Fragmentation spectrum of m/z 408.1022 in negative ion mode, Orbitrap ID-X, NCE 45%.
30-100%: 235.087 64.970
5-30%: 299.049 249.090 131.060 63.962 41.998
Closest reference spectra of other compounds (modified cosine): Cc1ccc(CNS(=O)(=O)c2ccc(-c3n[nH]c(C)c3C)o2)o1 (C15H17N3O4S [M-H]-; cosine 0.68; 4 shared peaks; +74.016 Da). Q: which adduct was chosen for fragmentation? [M-H]-. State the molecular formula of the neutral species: C21H19N3O4S. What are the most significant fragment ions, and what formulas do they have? 299.049 C15H11N2O3S-, 235.087 C15H11N2O-, 64.970 HO2S-, 63.962 O2S-. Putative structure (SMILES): Cc1ccc(-c2noc(-c3cccc(S(=O)(=O)NCc4ccc(C)o4)c3)n2)cc1. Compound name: N-[(5-METHYLFURAN-2-YL)METHYL]-3-[3-(4-METHYLPHENYL)-1,2,4-OXADIAZOL-5-YL]BENZENE-1-SULFONAMIDE.
